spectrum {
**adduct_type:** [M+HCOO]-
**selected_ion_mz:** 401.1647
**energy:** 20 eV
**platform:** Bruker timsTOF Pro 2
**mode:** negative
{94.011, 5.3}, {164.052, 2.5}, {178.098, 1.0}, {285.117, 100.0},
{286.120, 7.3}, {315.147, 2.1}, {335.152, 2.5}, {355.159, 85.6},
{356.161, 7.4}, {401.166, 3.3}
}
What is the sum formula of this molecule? C16H22F2N4O3
Enter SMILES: O=C(NC)C1CN(C(=O)C(F)(F)C2(O)CCC2)CC1c1cnn(C)c1
